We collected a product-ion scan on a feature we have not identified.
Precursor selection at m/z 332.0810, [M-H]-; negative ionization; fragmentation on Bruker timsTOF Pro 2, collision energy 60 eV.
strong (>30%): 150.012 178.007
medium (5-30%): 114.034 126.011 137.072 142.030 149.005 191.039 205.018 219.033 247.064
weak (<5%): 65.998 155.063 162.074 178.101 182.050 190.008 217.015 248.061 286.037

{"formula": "C16H16ClN3O3", "groups": "carboxylic acid; amide; benzene ring; pyrrolidine; pyrazole; aryl chloride", "smiles": "Cc1nn(-c2ccc(Cl)cc2)cc1C(=O)N1CCCC1C(=O)O"}
